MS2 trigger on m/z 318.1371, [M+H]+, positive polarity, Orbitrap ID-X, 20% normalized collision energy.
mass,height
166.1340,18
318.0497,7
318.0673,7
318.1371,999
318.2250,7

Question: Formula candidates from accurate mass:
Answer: C12H17F2N5O3 (-0.4 ppm), C17H20ClN3O (+1.1 ppm), C15H16FN5O2 (+3.2 ppm), C15H25ClNO2P (-4.2 ppm); 21 CHNOPSFCl formulas within 5 ppm
Question: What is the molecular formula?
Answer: C17H20ClN3O
Question: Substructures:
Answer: amide, benzene ring, piperidine, imidazole, aryl chloride
Question: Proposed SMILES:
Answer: Cn1cncc1C1CCCN(C(=O)Cc2ccccc2Cl)C1
